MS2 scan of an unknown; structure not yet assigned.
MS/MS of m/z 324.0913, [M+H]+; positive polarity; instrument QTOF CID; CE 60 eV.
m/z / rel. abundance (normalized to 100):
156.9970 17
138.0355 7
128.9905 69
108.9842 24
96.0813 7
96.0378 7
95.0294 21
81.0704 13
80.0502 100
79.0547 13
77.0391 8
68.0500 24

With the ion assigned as [M+H]+, the free molecule has mass 324.0913 - 1.0073 = 323.0840.
Tolerance 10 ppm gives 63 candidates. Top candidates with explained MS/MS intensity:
C12H18FNO6S +0.4 ppm, 100%
C15H15ClFN3O2 +1.1 ppm, 100%
C8H15ClFN9S -1.1 ppm, 100%
C14H15FN3O3P +1.6 ppm, 100%
Candidates C15H15ClFN3O2 and C12H18FNO6S explain the spectrum equally; C15H15ClFN3O2 is correct (+1.1 ppm, RDBE 9).
Annotated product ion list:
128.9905 C6H3ClF+, loss of C9H13N3O2
108.9842 C6H2Cl+, loss of C9H14FN3O2
96.0813 C6H10N+, loss of C9H6ClFN2O2
96.0378 C6H5F+, loss of C9H11ClN3O2
95.0294 C6H4F+, loss of C9H12ClN3O2
81.0704 C6H9+, loss of C9H7ClFN3O2
79.0547 C6H7+, loss of C9H9ClFN3O2
77.0391 C6H5+, loss of C9H11ClFN3O2; phenyl
68.0500 C4H6N+, loss of C11H10ClFN2O2
Solution: rac-(1R,2R,4S)-2-{3-[(4-chloro-3-fluorophenoxy)methyl]-1,2,4-oxadiazol-5-yl}-7-azabicyclo[2.2.1]heptane (C15H15ClFN3O2), SMILES Fc1cc(OCc2noc(C3CC4CCC3N4)n2)ccc1Cl.
